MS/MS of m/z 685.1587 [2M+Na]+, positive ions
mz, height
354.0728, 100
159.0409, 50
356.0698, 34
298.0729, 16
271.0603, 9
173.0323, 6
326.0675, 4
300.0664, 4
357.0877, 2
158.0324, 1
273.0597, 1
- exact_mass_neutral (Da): 331.0836
- Based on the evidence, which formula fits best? C15H14ClN5O2
- What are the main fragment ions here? 354.0728 C15H14ClN5NaO2+
- What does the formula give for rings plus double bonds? 11
- Elucidated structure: Cc1cn2nnc(C(=O)NCCc3ccccc3Cl)c2c(=O)[nH]1
- Instrument: Bruker timsTOF Pro 2
- Which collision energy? 40 eV
- Collision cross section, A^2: 254.1
